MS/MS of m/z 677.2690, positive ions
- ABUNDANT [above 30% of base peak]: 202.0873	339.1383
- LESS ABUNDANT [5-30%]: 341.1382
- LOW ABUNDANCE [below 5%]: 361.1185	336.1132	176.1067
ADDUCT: [2M+H]+
FORMULA: C16H22N2O4S
FRAGMENTS: 202.0873 C12H12NO2+
SMILES: CCS(=O)(=O)CCNC(=O)c1ccc(N2CCCCC2=O)cc1
INSTRUMENT: Bruker timsTOF Pro 2
COLLISION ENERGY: stepped 20/40/60 eV
CCS: 253.7
